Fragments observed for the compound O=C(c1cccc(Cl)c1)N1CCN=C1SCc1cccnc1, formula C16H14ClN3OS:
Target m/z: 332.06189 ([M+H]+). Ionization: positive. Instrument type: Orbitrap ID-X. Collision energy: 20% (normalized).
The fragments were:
Tall, >30% | 138.99457 [C7H4ClO+] / 209.04787 [C10H10ClN2O+] / 332.06192 [C16H15ClN3OS+]
Medium, 5-30% | 124.02150 [C6H6NS+] / 182.03682 [C9H9ClNO+] / 193.06697 / 314.05145 [C16H13ClN3S+]
Short, <5% | 71.06024 [C3H7N2+] / 151.03244 [C7H7N2S+] / 153.03464 / 160.08714 / 161.09492 / 230.03688
